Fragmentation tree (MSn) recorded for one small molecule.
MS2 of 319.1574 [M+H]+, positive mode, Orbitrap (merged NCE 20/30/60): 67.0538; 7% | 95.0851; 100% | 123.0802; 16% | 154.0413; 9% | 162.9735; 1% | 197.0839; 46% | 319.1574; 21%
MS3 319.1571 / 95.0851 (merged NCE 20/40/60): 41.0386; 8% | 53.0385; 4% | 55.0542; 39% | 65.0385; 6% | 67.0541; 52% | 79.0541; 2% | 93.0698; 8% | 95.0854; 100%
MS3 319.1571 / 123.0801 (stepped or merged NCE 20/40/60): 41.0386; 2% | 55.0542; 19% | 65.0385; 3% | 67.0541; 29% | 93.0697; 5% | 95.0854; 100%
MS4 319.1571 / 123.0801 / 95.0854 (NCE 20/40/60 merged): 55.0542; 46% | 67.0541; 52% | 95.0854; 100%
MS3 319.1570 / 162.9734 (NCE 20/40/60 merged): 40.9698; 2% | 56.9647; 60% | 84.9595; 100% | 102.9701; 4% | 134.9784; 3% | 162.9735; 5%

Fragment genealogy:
C18H24ClN2O+, minus C11H13ClN2O gives C7H11+
C18H24ClN2O+, minus C10H13ClN2 gives C8H11O+, minus CO gives C7H11+
1. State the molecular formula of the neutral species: C18H23ClN2O
2. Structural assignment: O=C(C1CC2CCC1C2)N1CCN(c2cccc(Cl)c2)CC1
